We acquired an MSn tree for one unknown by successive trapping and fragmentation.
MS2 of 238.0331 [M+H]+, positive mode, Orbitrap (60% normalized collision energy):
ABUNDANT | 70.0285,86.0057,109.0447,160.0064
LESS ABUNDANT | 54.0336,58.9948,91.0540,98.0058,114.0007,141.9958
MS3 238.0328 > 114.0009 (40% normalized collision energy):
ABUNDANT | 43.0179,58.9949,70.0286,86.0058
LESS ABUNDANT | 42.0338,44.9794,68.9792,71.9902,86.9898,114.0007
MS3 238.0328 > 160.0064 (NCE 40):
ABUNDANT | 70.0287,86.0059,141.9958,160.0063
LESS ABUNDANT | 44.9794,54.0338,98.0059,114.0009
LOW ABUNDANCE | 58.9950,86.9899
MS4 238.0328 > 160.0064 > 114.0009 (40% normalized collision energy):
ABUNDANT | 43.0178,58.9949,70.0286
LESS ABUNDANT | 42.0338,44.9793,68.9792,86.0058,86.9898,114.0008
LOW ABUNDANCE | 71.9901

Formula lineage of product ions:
C11H9FNO2S+ -(C7H5FO)-> C4H4NOS+
Which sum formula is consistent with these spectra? C11H8FNO2S
Known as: 2-[(4-fluorophenyl)methyl]-1,3-thiazole-5-carboxylic acid
Putative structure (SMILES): O=C(O)c1cnc(Cc2ccc(F)cc2)s1
